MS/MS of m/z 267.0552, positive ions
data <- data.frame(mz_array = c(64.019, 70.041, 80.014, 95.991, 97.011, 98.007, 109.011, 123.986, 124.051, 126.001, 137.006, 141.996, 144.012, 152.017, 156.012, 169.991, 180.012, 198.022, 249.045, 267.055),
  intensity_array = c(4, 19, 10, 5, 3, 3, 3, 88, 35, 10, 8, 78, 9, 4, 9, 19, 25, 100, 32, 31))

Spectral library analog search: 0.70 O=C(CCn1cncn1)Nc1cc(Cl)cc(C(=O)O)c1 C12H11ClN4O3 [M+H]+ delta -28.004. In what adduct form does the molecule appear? [M+H]+. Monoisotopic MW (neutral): 266.0474. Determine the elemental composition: C10H10N4O3S. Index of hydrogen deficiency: 8. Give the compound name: 5-[3-(1H-1,2,4-triazol-1-yl)propanamido]thiophene-3-carboxylic acid. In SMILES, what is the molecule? O=C(CCn1cncn1)Nc1cc(C(=O)O)cs1. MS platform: Bruker timsTOF Pro 2. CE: 20/40/60 eV combined. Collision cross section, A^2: 166.8.
